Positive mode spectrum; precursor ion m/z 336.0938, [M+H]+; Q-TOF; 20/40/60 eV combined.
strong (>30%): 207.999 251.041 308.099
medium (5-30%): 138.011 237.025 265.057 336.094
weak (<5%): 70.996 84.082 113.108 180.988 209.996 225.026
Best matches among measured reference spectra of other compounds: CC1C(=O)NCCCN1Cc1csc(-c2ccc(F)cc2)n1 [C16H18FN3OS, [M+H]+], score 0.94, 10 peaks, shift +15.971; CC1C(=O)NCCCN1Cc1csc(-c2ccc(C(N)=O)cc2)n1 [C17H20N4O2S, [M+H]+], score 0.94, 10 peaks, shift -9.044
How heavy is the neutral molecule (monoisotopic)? 335.0859
What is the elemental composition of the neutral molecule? C16H18ClN3OS
Molecular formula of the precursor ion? C16H19ClN3OS+
What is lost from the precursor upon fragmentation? CO (carbon monoxide) to 308.099
Groups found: lactam; tertiary amine; benzene ring; thiazole; aryl chloride
Predicted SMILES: CC1C(=O)NCCCN1Cc1csc(-c2ccc(Cl)cc2)n1
